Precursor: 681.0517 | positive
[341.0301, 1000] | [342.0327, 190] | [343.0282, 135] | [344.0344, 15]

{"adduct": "[2M+H]+", "formula": "C13H13ClN4OS2", "precursor_ion": "C26H27Cl2N8O2S4+", "instrument": "Bruker timsTOF Pro 2", "collision_energy": "20 eV", "ccs": "240.3"}
